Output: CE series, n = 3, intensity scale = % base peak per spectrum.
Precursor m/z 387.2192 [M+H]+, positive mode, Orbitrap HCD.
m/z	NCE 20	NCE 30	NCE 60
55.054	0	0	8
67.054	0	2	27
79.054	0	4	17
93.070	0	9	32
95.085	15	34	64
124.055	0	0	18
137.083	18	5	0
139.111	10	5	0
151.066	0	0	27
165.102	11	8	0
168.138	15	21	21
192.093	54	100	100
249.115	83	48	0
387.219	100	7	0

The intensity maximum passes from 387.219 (C21H28FN4O2+) at low energy to 192.093 (C10H11FN3+) at high energy.
Question: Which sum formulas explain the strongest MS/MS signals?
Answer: 249.115 C12H14FN4O+, 192.093 C10H11FN3+, 168.138 C10H18NO+, 165.102 C9H13N2O+, 95.085 C7H11+, 93.070 C7H9+, 79.054 C6H7+, 67.054 C5H7+
Question: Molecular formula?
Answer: C21H27FN4O2
Question: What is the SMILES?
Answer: Cc1cc(NC(=O)CNC2CCCC23CCOCC3)n(-c2ccc(F)cc2)n1
